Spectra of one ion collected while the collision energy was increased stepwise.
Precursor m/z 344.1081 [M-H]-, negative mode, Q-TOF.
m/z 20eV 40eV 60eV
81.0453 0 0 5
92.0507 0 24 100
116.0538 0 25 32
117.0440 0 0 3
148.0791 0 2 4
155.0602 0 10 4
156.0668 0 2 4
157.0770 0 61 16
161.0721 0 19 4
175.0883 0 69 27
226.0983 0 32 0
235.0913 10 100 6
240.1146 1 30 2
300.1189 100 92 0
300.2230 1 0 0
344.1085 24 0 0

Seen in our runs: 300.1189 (C16H18N3OS-) tops the low-energy scan, 92.0507 (C6H6N-) tops the high-energy scan.
1. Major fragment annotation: 300.1189 C16H18N3OS-; 240.1146 C14H14N3O-; 226.0983 C13H12N3O-; 175.0883 C10H11N2O-; 161.0721 C9H9N2O-; 157.0770 C10H9N2-; 155.0602 C10H7N2-; 116.0538 C5H10NS-
2. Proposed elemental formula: C17H19N3O3S
3. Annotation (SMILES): C1CSC(C)CN1C(=O)c1ccc(-n2ncc(C(=O)O)c2C)cc1
